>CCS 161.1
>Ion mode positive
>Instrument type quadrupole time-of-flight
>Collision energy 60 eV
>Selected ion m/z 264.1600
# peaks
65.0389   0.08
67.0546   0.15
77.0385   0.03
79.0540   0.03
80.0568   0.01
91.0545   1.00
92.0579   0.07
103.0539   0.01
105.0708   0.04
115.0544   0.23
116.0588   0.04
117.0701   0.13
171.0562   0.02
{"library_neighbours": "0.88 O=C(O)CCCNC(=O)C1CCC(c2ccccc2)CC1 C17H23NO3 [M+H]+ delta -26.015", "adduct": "[M+H]+", "neutral_mass": "263.1521", "candidate_formulas": "C12H22FNO4 (-2.1 ppm), C15H21NO3 (+2.2 ppm), C10H22ClN5O (+5.5 ppm), C9H22N5O2P (+6.1 ppm); 8 CHNOPSFCl formulas within 10 ppm", "formula": "C15H21NO3", "fragments": "117.0701 C9H9+, 115.0544 C9H7+, 105.0708 C8H9+, 91.0545 C7H7+, 77.0385 C6H5+, 67.0546 C5H7+, 65.0389 C5H5+", "rdbe": "6", "smiles": "CC1(O)CC(C(=O)NC(CO)Cc2ccccc2)C1"}
